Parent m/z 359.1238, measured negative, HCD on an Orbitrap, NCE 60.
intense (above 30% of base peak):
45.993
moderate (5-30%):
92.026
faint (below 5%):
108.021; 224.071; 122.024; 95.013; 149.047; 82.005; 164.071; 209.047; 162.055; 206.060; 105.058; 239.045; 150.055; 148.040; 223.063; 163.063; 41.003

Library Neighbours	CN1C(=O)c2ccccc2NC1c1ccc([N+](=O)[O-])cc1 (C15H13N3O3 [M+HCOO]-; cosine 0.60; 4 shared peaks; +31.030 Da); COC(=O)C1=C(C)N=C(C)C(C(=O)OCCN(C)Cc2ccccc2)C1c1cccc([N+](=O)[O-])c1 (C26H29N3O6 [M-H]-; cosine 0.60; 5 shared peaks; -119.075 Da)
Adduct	[M-H]-
Candidate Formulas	C11H23ClF2N6OS (0.0 ppm), C18H20N2O6 (-2.9 ppm), C17H26FO3PS (-3.8 ppm); 45 CHNOPSFCl formulas within 5 ppm
Formula	C18H20N2O6
Class	Hydropyridines
Smiles	O=C(OCC)C1=C(C)NC(C)=C(C(=O)OC)C1c1cccc([N+](=O)[O-])c1
Name	nitrendipine
